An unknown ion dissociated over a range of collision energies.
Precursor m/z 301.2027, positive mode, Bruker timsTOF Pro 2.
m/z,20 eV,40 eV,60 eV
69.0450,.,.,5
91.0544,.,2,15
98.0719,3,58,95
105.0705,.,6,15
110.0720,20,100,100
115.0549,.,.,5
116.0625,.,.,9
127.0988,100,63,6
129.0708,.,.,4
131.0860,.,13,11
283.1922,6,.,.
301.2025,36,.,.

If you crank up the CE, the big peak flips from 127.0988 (C5H11N4+) to 110.0720 (C5H8N3+).
Adduct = [M+H]+
Formula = C17H24N4O
Smiles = C(CCC(=O)NCCc1nncn1C)Cc1ccc(C)cc1
